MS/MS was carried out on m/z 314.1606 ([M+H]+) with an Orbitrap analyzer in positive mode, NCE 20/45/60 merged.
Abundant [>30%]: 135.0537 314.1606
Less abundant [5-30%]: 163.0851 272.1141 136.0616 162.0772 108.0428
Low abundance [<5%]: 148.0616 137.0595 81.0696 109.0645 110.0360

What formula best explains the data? C16H19N5O2. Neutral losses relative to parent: C3H6 (propene) to 272.1141. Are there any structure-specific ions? 136.0616 = protonated adenine. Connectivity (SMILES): CC(C)Oc1ccc(OCCn2cnc3c(N)ncnc32)cc1. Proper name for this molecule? 9-{2-[4-(propan-2-yloxy)phenoxy]ethyl}-9H-purin-6-amine.
